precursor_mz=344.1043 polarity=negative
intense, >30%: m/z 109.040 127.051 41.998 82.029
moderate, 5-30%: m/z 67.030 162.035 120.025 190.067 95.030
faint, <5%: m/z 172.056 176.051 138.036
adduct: [M-H]-
neutral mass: 345.1125
formula: C17H16FN3O4
precursor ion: C17H15FN3O4-
smiles: O=C1CCC(NC(=O)CCc2ncc(-c3ccc(F)cc3)o2)C(=O)N1
instrument: Orbitrap ID-X
collision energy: NCE 60%
